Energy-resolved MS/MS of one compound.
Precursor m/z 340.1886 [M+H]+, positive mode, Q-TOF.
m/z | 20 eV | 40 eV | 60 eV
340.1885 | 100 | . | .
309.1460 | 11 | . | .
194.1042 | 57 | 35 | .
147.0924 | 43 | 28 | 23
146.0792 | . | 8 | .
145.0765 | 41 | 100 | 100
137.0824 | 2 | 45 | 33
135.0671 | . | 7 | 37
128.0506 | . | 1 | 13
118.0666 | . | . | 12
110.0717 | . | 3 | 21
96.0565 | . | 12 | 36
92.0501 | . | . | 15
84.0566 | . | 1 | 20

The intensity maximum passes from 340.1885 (C17H22N7O+) at low energy to 145.0765 (C9H9N2+) at high energy.
1. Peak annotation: 309.1460 C16H17N6O+, 194.1042 C8H12N5O+, 147.0924 C9H11N2+, 145.0765 C9H9N2+, 137.0824 C6H9N4+, 135.0671 C6H7N4+, 128.0506 C9H6N+, 110.0717 C5H8N3+
2. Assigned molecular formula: C17H21N7O
3. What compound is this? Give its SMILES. CNC(=O)C1Cn2c(C)nnc2CN1Cc1nc2ccccc2n1C
